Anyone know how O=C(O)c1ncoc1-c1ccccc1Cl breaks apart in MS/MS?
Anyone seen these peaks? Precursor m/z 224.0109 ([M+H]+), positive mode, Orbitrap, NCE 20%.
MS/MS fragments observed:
MZ 150.0102 INT 52 (C8H5ClN+)
MZ 196.0158 INT 171 (C9H7ClNO2+)
MZ 206.0003 INT 209 (C10H5ClNO2+)
MZ 224.0109 INT 999 (C10H7ClNO3+)
